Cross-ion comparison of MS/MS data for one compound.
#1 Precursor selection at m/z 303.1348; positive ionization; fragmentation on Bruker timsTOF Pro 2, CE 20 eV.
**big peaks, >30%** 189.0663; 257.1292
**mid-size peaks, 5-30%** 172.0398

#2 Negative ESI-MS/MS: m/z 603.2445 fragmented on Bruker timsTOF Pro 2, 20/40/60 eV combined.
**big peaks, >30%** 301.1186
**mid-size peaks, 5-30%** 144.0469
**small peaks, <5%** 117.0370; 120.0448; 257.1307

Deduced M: 302.1275 from 303.1348 as [M+H]+; 302.1259 from 603.2445 as [2M-H]-.
Formula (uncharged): C16H18N2O4. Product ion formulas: from the [2M-H]- precursor, 301.1186 C16H17N2O4-; 144.0469 C9H6NO-; 120.0448 C7H6NO-. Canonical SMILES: CC(C)(C)C(NC(=O)c1coc(-c2ccccc2)n1)C(=O)O. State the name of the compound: 3,3-dimethyl-2-[(2-phenyl-1,3-oxazol-4-yl)formamido]butanoic acid.
